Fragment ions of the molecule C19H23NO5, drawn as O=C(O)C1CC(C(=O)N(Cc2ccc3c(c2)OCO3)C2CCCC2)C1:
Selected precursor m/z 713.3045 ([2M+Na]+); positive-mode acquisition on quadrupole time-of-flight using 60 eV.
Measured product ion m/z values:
Mz 135.045; ab 13; id C8H7O2+ / Mz 149.021; ab 12; id C6H6NaO3+ / Mz 242.114; ab 5; id C13H17NNaO2+ / Mz 368.147; ab 100; id C19H23NNaO5+
